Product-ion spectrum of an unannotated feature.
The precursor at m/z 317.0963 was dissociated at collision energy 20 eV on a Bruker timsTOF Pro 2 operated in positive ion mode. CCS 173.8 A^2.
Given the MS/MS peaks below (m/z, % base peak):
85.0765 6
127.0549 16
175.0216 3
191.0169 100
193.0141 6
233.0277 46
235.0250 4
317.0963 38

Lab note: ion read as [M+H]+, so M = 317.0963 - 1.0073 = 316.0890 Da.
64 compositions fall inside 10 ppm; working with C16H16N2O3S (+2.7 ppm; RDBE 10).
Given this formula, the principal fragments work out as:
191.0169 C10H7O2S+, loss of C6H10N2O
175.0216 C10H7OS+, loss of C6H10N2O2
127.0549 C10H7+, loss of C6H10N2O3S
85.0765 C4H9N2+, loss of C12H8O3S
Which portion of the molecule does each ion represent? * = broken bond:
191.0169 *S(=O)(=O)c1ccc2ccccc2c1
127.0549 *c1ccc2ccccc2c1
Confirmed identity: 5-[(naphthalene-2-sulfonyl)methyl]-3-(propan-2-yl)-1,2,4-oxadiazole, C16H16N2O3S, CC(C)c1noc(CS(=O)(=O)c2ccc3ccccc3c2)n1
